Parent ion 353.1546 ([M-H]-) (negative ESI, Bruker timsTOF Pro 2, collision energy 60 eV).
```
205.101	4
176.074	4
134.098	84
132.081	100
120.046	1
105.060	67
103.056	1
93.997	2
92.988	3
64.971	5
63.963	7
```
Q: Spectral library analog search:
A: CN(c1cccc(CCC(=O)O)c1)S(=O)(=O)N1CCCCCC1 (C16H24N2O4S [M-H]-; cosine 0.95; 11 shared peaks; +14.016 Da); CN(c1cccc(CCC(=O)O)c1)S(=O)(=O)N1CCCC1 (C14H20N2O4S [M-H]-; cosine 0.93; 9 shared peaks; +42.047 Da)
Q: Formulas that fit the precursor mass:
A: C16H24FN4O2P (-0.6 ppm), C17H26N2O4S (+1.5 ppm), C20H23ClN4 (+2.1 ppm), C16H28ClFO5 (+2.7 ppm), C15H31O5PS (-3.1 ppm); 61 CHNOPSFCl formulas within 10 ppm
Q: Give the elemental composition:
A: C17H26N2O4S
Q: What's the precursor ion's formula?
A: C17H25N2O4S-
Q: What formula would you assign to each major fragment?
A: 205.101 C8H17N2O2S-, 176.074 C7H14NO2S-, 134.098 C9H12N-, 132.081 C9H10N-, 105.060 C7H7N-, 64.971 HO2S-, 63.963 O2S-
Q: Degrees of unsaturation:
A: 6
Q: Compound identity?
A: 3-(3-{[(4-ethylpiperidin-1-yl)sulfonyl](methyl)amino}phenyl)propanoic acid
Q: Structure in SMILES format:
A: CCC1CCN(S(=O)(=O)N(C)c2cccc(CCC(=O)O)c2)CC1
